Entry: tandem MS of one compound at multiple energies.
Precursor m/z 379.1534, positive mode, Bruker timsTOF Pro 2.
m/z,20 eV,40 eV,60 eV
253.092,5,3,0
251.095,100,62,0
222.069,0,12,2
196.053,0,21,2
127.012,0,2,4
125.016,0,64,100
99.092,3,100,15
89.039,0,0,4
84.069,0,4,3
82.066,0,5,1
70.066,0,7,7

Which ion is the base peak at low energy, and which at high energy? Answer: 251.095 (C13H16ClN2O+) and 125.016 (C7H6Cl+), respectively.
Question: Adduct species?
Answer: [M+H]+
Question: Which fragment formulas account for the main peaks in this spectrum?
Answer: 251.095 C13H16ClN2O+; 222.069 C12H13ClNO+; 196.053 C10H11ClNO+; 125.016 C7H6Cl+; 99.092 C5H11N2+
Question: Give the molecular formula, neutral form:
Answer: C18H23ClN4O3
Question: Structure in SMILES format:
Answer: COC(C)c1noc(CN2CCN(C(=O)Cc3ccccc3Cl)CC2)n1
